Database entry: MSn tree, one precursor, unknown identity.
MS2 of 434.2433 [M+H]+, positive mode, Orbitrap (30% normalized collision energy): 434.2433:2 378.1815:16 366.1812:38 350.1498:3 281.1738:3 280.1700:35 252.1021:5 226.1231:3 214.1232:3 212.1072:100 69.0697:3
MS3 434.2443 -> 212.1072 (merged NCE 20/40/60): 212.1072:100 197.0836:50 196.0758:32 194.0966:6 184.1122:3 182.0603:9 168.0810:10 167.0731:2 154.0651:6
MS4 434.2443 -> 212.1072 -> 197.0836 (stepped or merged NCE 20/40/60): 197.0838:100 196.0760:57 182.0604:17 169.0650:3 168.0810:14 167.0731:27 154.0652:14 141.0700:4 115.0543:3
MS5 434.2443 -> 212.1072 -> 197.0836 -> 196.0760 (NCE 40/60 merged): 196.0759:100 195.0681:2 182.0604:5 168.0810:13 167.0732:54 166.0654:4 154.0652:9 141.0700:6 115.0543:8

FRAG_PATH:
C26H32N3O3+ -(C12H18N2O2)-> C14H14NO+ -(CH3)-> C13H11NO+ -(H)-> C13H10NO+
FORMULA	C26H31N3O3
SMILES	CC1(C)C=Cc2cc3c(CC4NC(=O)C5CCCN5C4=O)c(C(C)(C)C=C)[nH]c3cc2O1
NAME	Asperversiamide F
